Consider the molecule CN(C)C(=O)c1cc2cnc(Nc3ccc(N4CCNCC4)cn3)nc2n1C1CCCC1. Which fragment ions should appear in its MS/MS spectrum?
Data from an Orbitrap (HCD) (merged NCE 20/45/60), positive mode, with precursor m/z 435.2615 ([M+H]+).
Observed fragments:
mz	70.065	114.091	132.102	195.065	252.112	267.101	294.147	309.134	322.142	340.153	367.199	435.263
Rel. Int.	7.2	100.0	3.1	6.1	24.1	2.9	31.1	3.7	34.2	10.8	4.7	49.6
